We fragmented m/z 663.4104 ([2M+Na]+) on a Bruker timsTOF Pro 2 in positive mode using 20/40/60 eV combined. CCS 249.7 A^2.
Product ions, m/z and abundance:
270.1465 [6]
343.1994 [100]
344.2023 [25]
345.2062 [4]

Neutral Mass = 320.2100
Formula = C18H28N2O3
Smiles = CCc1cccc(OCCN2CCCC(O)(CC(=O)NC)C2)c1
